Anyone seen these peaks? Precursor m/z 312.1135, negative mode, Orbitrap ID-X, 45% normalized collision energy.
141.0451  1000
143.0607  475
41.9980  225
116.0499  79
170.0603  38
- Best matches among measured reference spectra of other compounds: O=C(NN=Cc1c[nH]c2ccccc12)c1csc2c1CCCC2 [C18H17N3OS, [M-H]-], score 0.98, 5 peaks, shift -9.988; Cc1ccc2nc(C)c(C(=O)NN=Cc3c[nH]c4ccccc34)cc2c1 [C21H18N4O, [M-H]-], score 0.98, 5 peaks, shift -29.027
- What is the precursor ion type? [M-H]-
- Mass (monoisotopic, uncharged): 313.1215
- Possible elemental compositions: C12H25ClNO4P (-0.6 ppm), C11H21ClFN3O4 (+1.0 ppm), C10H13F2N9O (-1.1 ppm), C20H15N3O (-2.3 ppm), C9H20FN5O4S (-3.9 ppm); 17 CHNOPSFCl formulas within 5 ppm
- What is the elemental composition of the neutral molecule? C20H15N3O
- Peak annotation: 170.0603 C11H8NO-, 143.0607 C9H7N2-, 141.0451 C9H5N2-, 116.0499 C8H6N-, 41.9980 CNO-
- Diagnostic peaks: 41.9980 = cyanate
- How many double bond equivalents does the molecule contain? 15
- Resolved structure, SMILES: O=C(NN=Cc1c[nH]c2ccccc12)c1cccc2ccccc12
